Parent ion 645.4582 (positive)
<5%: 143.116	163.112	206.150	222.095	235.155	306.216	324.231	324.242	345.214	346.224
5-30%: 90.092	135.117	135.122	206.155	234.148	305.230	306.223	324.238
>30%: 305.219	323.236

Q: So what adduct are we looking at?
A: [2M+H]+
Q: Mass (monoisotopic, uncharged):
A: 322.2256
Q: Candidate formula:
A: C18H30N2O3
Q: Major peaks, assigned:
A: 234.148 C14H20NO2+; 206.155 C13H20NO+; 90.092 C4H12NO+
Q: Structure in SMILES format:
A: CC(NC(=O)C12CC3CC(CC(C3)C1)C2)C(=O)NC(C)(C)CO
Q: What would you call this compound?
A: 2-[(adamantan-1-yl)formamido]-N-(1-hydroxy-2-methylpropan-2-yl)propanamide
Q: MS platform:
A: Bruker timsTOF Pro 2
Q: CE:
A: stepped 20/40/60 eV
Q: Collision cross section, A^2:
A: 257.7
